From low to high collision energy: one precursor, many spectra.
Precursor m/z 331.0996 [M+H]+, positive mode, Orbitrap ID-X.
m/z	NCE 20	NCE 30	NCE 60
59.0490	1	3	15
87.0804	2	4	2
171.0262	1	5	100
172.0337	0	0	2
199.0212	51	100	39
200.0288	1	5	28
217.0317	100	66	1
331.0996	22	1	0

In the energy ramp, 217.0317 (C12H9O2S+) starts as the base peak and 171.0262 (C11H7S+) ends as it.
{"fragments": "217.0317 C12H9O2S+; 200.0288 C12H8OS+; 199.0212 C12H7OS+; 171.0262 C11H7S+; 59.0490 C3H7O+", "formula": "C18H18O4S", "smiles": "CCOC(=O)C(C)(C)Oc1cccc2c3ccccc3[s+]([O-])c12", "name": "ethyl 2-methyl-2-[(5-oxidodibenzo[b,d]thien-4-yl)oxy]propanoate"}
